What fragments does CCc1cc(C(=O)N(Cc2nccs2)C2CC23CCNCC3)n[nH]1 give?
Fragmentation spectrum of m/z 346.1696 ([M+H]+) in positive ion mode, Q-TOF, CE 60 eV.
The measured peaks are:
**intense [>30%]** 123.0558 [C6H7N2O+]
**moderate [5-30%]** 98.0060 [C4H4NS+]; 110.0967 [C7H12N+]
**faint [<5%]** 79.0545 [C6H7+]; 82.0649 [C5H8N+]; 94.0649 [C6H8N+]; 96.0808 [C6H10N+]; 108.0322; 108.0811 [C7H10N+]
CCS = 182.9
